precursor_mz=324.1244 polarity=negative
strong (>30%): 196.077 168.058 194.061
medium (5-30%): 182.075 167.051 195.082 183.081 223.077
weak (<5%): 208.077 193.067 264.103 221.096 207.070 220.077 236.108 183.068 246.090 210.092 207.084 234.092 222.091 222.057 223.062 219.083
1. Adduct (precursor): [M-H]-
2. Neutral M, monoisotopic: 325.1314
3. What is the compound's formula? C19H19NO4
4. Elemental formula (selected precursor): C19H18NO4-
5. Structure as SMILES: COc1cccc(-c2ccc(CNC(=O)C3(C(=O)O)CC3)cc2)c1
6. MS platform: Bruker timsTOF Pro 2
7. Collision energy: 60 eV
8. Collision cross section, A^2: 193.5
